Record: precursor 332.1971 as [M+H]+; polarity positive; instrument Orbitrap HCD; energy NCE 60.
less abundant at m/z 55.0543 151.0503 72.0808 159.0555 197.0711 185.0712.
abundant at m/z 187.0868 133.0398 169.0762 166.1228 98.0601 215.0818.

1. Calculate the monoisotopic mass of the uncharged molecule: 331.1896
2. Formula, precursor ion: C18H26N3O3+
3. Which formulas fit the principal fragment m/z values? 187.0868 C11H11N2O+, 169.0762 C11H9N2+, 166.1228 C10H16NO+, 133.0398 C7H5N2O+, 98.0601 C5H8NO+
4. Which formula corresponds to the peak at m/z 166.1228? C10H16NO+
5. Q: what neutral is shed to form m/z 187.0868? C7H15NO2
6. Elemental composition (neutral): C18H25N3O3
7. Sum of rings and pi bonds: 8
8. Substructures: ester; amide; aniline nitrogen; pyridine; piperidine; pyrrolidine
9. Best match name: ethyl 2-[4-(pyrrolidine-1-carbonyl)piperidin-1-yl]pyridine-3-carboxylate
10. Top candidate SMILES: CCOC(=O)c1cccnc1N1CCC(C(=O)N2CCCC2)CC1
